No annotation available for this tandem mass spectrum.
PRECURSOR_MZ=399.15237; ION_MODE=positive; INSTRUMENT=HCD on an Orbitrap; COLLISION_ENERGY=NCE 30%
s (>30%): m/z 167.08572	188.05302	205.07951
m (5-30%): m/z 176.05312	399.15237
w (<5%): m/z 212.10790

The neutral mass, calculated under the [M+H]+ assumption, is 399.15237 - 1.0073 = 398.1451 Da.
Accurate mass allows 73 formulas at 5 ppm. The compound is C25H22N2OS (-0.5 ppm, 16 rings plus double bonds).
Consistent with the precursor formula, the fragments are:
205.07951 C11H13N2S+, loss of C14H10O
188.05302 C11H10NS+, loss of C14H13NO
176.05312 C10H10NS+, loss of C15H13NO
167.08572 C13H11+, loss of C12H12N2OS
Matched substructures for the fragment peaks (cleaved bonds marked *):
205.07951 *NCCc1csc(-c2ccccc2)n1
188.05302 *CCc1csc(-c2ccccc2)n1
176.05312 *Cc1csc(-c2ccccc2)n1
167.08572 *C(c1ccccc1)c1ccccc1
Thus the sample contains 2,2-diphenyl-N-[2-(2-phenyl-1,3-thiazol-4-yl)ethyl]acetamide (C25H22N2OS), drawn as c1cccc(C(C(=O)NCCc2csc(-c3ccccc3)n2)c2ccccc2)c1.
